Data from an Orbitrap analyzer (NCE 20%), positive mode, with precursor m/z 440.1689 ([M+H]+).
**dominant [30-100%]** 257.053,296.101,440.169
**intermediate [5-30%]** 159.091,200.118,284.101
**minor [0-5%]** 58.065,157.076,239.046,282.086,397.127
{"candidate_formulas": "C23H20F3N5O (-0.8 ppm), C28H25NO2S (+2.3 ppm), C15H27FN5O7P (-3.6 ppm), C17H25ClF3N5O3 (+4.1 ppm), C21H25F3N3O2P (-4.6 ppm); 89 CHNOPSFCl formulas within 5 ppm", "formula": "C23H20F3N5O", "precursor_ion": "C23H21F3N5O+", "fragments": "296.101 C14H13F3N3O+, 257.053 C14H7F2N2O+, 200.118 C12H14N3+", "smiles": "N#Cc1ccc(N2CCCN(C(=O)c3ccn(-c4cccc(C(F)(F)F)c4)n3)CC2)cc1"}
